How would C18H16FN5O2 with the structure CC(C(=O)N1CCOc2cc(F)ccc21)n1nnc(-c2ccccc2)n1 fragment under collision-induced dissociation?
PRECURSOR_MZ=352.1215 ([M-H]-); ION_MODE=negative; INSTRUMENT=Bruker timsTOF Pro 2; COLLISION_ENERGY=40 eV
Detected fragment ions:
89.039	5	C7H5-
111.024	3
111.026	3	C6H4FO-
117.046	13
117.049	5
125.030	3
126.035	12
136.021	11	C7H3FNO-
145.050	3
150.036	13	C8H5FNO-
152.052	100	C8H7FNO-
Collision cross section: 180.3
